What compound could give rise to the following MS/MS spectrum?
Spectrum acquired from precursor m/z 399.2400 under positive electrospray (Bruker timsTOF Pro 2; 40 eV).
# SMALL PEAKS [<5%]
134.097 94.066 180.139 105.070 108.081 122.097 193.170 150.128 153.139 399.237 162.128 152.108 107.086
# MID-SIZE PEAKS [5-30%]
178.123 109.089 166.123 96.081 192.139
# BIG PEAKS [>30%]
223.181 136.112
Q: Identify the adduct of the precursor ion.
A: [M+H]+
Q: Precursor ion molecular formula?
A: C22H31N4O3+
Q: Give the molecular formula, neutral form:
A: C22H30N4O3
Q: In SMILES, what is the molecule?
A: CCN1CC2(CCN(Cc3nnc(-c4cccc(OC)c4)o3)CC2)C2COCC21
